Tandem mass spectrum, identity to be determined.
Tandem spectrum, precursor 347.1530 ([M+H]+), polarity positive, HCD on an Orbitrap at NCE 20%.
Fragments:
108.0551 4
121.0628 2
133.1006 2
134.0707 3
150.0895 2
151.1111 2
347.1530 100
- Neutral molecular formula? C17H22N4O2S
- Candidate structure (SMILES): Cc1cc(C)c(C)c(S(=O)(=O)NC2CN(c3cnccn3)C2)c1C
- So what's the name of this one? 2,3,5,6-tetramethyl-N-[1-(pyrazin-2-yl)azetidin-3-yl]benzene-1-sulfonamide
